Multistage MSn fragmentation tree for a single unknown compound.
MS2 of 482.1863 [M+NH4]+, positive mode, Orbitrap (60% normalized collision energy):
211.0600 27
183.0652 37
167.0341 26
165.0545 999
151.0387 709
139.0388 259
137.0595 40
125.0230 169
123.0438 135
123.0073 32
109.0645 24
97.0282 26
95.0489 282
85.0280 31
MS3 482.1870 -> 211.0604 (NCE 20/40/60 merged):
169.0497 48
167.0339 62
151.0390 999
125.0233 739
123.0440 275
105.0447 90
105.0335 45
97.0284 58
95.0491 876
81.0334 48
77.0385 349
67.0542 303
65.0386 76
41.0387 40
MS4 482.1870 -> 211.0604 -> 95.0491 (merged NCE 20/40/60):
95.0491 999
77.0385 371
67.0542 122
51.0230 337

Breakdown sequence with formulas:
C19H32NO13+ -(C9H21NO8)-> C10H11O5+ -(C4H4O4)-> C6H7O+
Question: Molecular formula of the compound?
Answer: C19H28O13
Question: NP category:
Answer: Terpenoids; Monoterpenoids; Secoiridoid monoterpenoids
Question: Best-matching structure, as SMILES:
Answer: COC(=O)C1=COC(OC2OC(CO)C(O)C(O)C2O)C(C(C)OC(C)=O)C1CC(=O)O
Question: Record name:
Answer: Diderroside
Question: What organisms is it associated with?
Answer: Calycophyllum spruceanum
